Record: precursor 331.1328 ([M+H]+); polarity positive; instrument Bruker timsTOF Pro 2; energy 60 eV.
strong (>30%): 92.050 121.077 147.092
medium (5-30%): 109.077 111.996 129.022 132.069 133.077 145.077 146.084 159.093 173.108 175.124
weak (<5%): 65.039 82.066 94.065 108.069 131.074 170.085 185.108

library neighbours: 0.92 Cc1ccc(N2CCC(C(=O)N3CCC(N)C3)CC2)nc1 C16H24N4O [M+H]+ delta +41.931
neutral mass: 330.1247
formula: C17H19ClN4O
fragments: 159.093 C10H11N2+, 147.092 C9H11N2+, 146.084 C9H10N2+, 129.022 C5H6ClN2+, 111.996 C5H3ClN+, 109.077 C6H9N2+, 94.065 C6H8N+, 92.050 C6H6N+
smiles: Cc1ccnc(N2CCC(C(=O)Nc3ccc(Cl)cn3)CC2)c1
